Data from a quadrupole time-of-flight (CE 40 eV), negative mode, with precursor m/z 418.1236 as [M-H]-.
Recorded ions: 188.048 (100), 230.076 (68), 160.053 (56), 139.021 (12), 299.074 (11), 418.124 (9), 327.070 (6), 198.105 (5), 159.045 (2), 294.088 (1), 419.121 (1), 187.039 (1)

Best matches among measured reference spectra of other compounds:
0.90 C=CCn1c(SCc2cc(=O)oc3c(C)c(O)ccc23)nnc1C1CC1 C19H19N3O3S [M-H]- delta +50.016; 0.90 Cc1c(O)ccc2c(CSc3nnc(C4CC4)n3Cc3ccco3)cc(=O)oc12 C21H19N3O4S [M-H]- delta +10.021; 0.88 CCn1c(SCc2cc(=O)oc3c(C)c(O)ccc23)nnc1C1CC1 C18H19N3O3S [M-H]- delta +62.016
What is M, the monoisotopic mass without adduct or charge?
419.1304
Which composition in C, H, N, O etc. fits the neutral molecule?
C23H21N3O3S
Proposed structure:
Cc1c(O)ccc2c(CSc3nnc(C4CC4)n3Cc3ccccc3)cc(=O)oc12
So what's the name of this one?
4-{[(4-benzyl-5-cyclopropyl-4H-1,2,4-triazol-3-yl)sulfanyl]methyl}-7-hydroxy-8-methyl-2H-chromen-2-one
